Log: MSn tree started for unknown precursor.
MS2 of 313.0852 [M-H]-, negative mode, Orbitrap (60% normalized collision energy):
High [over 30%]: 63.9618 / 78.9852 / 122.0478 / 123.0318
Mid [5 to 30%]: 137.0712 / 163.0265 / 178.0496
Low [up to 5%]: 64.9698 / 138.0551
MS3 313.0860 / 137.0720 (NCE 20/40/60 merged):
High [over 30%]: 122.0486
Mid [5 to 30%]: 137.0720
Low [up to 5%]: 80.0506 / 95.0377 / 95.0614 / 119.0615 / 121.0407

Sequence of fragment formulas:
C13H17N2O5S-, minus C6H8O4S gives C7H9N2O-
1. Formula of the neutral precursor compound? C13H18N2O5S
2. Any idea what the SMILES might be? n1(CC(=O)NC2CCS(=O)(=O)C2)cc(OC)c(=O)cc1C
